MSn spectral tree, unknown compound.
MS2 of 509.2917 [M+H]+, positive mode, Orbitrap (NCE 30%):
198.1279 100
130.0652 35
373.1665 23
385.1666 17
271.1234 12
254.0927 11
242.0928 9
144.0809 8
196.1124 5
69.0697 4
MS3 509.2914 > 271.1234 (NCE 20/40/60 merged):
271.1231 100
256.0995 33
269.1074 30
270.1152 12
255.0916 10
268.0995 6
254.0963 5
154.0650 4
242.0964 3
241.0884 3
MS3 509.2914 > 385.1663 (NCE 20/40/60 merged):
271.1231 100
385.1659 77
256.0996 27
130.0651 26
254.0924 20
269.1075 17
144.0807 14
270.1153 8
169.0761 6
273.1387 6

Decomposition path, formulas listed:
C32H37N4O2+ -(C13H22N2O2)-> C19H15N2+
FORMULA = C32H36N4O2
SMILES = C=CC(C)(C)C12CC3C(=O)N4C(CC5(C(C)(C)C=C)c6ccccc6NC45)C(=O)N3C1Nc1ccccc12
NAME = Amauromine
